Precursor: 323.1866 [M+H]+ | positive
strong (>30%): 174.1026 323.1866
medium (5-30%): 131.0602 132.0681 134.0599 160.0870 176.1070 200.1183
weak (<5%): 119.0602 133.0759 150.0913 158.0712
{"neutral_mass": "322.1794", "formula": "C19H22N4O", "smiles": "c1(OC)cccc(N2CCN(c3nc4ccccc4n3C)CC2)c1", "instrument": "Orbitrap ID-X, MSn scans merged into one pseudo-MS2", "collision_energy": "NCE 20/40/45/60 merged"}
